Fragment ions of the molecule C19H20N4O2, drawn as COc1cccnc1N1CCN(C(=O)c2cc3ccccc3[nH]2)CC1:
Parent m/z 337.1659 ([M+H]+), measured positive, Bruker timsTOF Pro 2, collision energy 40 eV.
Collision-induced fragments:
high (over 30%) | 151.0870 [C8H11N2O+] / 144.0448 [C9H6NO+] / 194.1291 [C10H16N3O+]
mid (5 to 30%) | 136.0634 [C7H8N2O+] / 116.0499 [C8H6N+] / 89.0390 / 125.0714 [C6H9N2O+]
low (up to 5%) | 220.1083 [C11H14N3O2+] / 135.0556 [C7H7N2O+] / 178.0983 [C9H12N3O+] / 187.0871 [C11H11N2O+] / 177.1033 [C10H13N2O+]
Ion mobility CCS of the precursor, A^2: 179.4
